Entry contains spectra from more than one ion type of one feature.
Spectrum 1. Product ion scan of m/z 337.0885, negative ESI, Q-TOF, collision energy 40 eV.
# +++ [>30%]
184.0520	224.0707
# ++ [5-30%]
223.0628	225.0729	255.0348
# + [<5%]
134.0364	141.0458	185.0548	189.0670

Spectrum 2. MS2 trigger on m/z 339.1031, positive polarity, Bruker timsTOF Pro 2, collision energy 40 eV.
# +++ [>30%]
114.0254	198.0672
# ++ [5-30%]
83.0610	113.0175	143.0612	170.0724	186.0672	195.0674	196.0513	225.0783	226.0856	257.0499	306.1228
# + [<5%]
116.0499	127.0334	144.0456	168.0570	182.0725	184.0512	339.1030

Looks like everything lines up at 338.0958 from 337.0885 as [M-H]-, 338.0958 from 339.1031 as [M+H]+ neutral.
What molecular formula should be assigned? C16H14N6OS
Propose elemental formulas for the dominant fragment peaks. from the [M-H]- precursor, 255.0348 C12H7N4OS-, 224.0707 C12H8N4O-, 223.0628 C12H7N4O-
Q: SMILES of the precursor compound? Cn1ccnc1SCc1nc2c(cnn2-c2ccccc2)c(=O)[nH]1
What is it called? 6-{[(1-methyl-1H-imidazol-2-yl)sulfanyl]methyl}-1-phenyl-1H,4H,5H-pyrazolo[3,4-d]pyrimidin-4-one
